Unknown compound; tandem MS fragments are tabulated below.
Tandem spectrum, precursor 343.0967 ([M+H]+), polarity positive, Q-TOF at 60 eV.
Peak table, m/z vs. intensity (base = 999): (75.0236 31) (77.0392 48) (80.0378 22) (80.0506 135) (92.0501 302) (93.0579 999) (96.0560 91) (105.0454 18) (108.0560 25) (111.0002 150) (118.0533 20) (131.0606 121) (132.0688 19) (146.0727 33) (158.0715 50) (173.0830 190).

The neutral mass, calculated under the [M+H]+ assumption, is 343.0967 - 1.0073 = 342.0894 Da.
Elemental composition C17H15ClN4O2 (+3.1 ppm, RDBE 12), picked from 100 formulas within 10 ppm.
Fragment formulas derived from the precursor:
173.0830 C9H9N4+, loss of C8H7ClO2
158.0715 C9H8N3+, loss of C8H8ClNO2
111.0002 C6H4Cl+, loss of C11H12N4O2
96.0560 C4H6N3+, loss of C13H10ClNO2
93.0579 C6H7N+, loss of C11H9ClN3O2
92.0501 C6H6N+, loss of C11H10ClN3O2
80.0506 C5H6N+, loss of C12H10ClN3O2
Substructure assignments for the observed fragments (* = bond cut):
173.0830 *Nc1ccn(Cc2ccncc2)n1
158.0715 *c1ccn(Cc2ccncc2)n1
111.0002 *c1ccc(Cl)cc1
96.0560 *Cn1ccc(N*)n1
Structure: O=C(COc1ccc(Cl)cc1)Nc1ccn(Cc2ccncc2)n1 (C17H15ClN4O2).
